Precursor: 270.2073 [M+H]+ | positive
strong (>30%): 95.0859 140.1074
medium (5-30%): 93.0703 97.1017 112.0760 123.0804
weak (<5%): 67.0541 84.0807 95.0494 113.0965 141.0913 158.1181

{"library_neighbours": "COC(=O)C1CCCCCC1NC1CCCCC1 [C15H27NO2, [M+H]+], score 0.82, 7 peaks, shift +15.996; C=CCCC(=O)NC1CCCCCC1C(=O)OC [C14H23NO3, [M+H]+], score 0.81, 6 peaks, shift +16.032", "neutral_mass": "269.1991", "candidate_formulas": "C15H27NO3 (+3.5 ppm), C13H24FN5 (-5.8 ppm), C8H24FN7O2 (+9.2 ppm)", "formula": "C15H27NO3", "precursor_ion": "C15H28NO3+", "fragments": "140.1074 C8H14NO+, 112.0760 C6H10NO+, 97.1017 C7H13+, 95.0859 C7H11+, 93.0703 C7H9+", "smiles": "CC(C)C1OCCC1C(=O)NC1CCC(CO)CC1", "instrument": "Bruker timsTOF Pro 2", "collision_energy": "40 eV", "ccs": "170.1"}
